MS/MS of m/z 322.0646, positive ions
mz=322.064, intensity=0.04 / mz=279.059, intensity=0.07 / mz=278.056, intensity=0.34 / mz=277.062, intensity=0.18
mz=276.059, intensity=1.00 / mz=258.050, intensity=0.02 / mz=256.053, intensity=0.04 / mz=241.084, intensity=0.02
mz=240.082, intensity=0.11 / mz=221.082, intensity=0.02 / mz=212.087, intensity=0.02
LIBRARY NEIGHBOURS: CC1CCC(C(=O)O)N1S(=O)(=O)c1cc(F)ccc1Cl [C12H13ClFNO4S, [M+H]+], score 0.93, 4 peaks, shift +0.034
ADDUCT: [M+H]+
CANDIDATE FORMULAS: C8H15Cl2F2N5O2 (+0.7 ppm), C16H13ClFNO3 (+1.6 ppm), C19H12ClNO2 (+5.2 ppm), C9H15F4N3OS2 (-6.1 ppm), C11H16ClN3O4S (+7.2 ppm); 77 CHNOPSFCl formulas within 10 ppm
FORMULA: C16H13ClFNO3
GROUPS: carboxylic acid; amide; benzene ring; aryl fluoride; aryl chloride
SMILES: c1(F)cccc(Cl)c1CC(=O)Nc1cccc(CC(=O)O)c1
INSTRUMENT: Bruker timsTOF Pro 2
COLLISION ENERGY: 20 eV
CCS: 168.6
